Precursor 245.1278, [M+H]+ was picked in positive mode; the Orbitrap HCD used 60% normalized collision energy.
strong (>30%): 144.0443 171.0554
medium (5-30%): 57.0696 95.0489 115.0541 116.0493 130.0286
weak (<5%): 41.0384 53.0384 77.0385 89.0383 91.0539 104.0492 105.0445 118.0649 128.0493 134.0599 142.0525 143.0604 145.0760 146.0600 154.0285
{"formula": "C14H16N2O2", "diagnostic_ions": "77.0385 = phenyl, 57.0696 = butyl cation", "name": "1-tert-butyl-5-phenyl-1H-pyrazole-4-carboxylic acid", "smiles": "CC(C)(C)n1ncc(C(=O)O)c1-c1ccccc1"}
